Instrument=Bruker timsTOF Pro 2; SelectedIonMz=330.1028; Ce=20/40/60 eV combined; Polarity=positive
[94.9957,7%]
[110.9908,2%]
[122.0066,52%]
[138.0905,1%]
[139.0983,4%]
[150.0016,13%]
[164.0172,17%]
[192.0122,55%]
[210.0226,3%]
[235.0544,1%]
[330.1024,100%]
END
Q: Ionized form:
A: [M+H]+
Q: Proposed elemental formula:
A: C15H15N5O2S
Q: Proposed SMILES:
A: Cc1oc(-c2cccs2)nc1C(=O)N1CCn2c(C)nnc2C1
